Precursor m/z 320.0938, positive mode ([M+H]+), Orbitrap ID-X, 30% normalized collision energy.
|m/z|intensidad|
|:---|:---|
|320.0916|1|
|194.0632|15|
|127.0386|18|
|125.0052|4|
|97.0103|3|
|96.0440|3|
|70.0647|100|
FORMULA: C16H17NO4S
GROUPS: amide, pyrrolidine, thiophene
SMILES: Cc1cc(OC2CCN(C(=O)Cc3cccs3)C2)cc(=O)o1
